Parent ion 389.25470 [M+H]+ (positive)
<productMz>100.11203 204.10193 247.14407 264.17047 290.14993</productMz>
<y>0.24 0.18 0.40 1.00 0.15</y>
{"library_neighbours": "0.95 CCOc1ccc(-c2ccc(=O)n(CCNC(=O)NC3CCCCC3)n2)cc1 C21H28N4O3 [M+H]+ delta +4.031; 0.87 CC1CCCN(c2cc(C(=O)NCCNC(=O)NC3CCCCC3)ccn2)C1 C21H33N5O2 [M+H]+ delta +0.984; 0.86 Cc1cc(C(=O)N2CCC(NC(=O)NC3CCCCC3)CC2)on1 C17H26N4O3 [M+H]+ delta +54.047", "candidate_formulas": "C21H32N4O3 (0.0 ppm), C21H40O2S2 (+1.2 ppm), C16H33ClN8O (+2.2 ppm), C20H37ClN2O3 (-4.8 ppm); 20 CHNOPSFCl formulas within 5 ppm", "formula": "C21H32N4O3", "precursor_ion": "C21H33N4O3+", "groups": "amide, urea, benzene ring", "smiles": "c1cc(C(=O)NCCNC(=O)NC2CCCCC2)ccc1NC(=O)C(C)(C)C", "instrument": "Orbitrap ID-X", "collision_energy": "NCE 20"}
